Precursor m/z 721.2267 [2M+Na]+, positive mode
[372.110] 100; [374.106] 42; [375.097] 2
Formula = C17H20ClN3O3
Rdbe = 9
Instrument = Bruker timsTOF Pro 2
Collision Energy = stepped 20/40/60 eV
Ccs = 251.7
